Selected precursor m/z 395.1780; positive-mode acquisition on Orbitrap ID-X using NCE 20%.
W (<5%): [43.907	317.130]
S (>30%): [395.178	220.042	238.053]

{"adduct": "[M+H]+", "neutral_mass": "394.1715", "formula": "C23H26N2O2S", "fragments": "220.042 C11H10NO2S+", "name": "3-(4-BENZYLPIPERIDINE-1-CARBONYL)-5-ETHYL-2-METHYL-4H,5H-THIENO[3,2-C]PYRIDIN-4-ONE", "smiles": "C(=O)(c1c(C)sc2ccn(CC)c(=O)c12)N1CCC(Cc2ccccc2)CC1"}
